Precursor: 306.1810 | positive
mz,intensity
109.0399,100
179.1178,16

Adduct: [M+H-NH3]+
Formula: C16H26N4O3
Rdbe: 6
Smiles: CCC(CC)n1ncc(C(=O)N2CC(OC)CC2C(N)=O)c1C
Instrument: Bruker timsTOF Pro 2
Collision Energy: 40 eV
Ccs: 179.4
